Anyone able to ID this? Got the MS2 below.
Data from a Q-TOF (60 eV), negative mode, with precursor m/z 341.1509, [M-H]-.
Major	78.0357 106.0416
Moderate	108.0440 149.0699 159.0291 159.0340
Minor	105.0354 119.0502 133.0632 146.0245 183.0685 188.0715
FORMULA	C19H22N2O4
SMILES	CCN(C(=O)c1cccc(C(=O)O)n1)C(C)Cc1ccc(OC)cc1
